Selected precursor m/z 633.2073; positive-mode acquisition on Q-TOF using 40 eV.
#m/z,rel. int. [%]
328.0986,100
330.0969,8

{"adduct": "[2M+Na]+", "neutral_mass": "305.1086", "formula": "C16H19NO3S", "fragments": "328.0986 C16H19NNaO3S+"}
